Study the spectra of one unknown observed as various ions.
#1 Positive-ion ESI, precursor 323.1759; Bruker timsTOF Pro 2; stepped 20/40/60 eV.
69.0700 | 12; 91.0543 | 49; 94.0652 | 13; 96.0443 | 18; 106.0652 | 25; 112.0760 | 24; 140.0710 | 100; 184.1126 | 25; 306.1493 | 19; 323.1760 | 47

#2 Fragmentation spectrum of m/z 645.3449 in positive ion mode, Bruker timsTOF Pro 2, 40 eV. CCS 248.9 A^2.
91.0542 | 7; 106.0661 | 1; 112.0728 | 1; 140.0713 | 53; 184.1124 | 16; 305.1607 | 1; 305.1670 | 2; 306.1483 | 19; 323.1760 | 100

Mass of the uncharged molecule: 322.1686 from 323.1759 as [M+H]+; 322.1688 from 645.3449 as [2M+H]+.
{"formula": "C20H22N2O2", "fragments": "from the [2M+H]+ precursor, 323.1760 C20H23N2O2+; 306.1483 C20H20NO2+; 184.1124 C13H14N+; 140.0713 C7H10NO2+; 91.0542 C7H7+", "smiles": "CC1CC(C(=O)Nc2ccccc2Cc2ccccc2)CC(=O)N1", "name": "rac-(2R,4S)-N-(2-benzylphenyl)-2-methyl-6-oxopiperidine-4-carboxamide"}
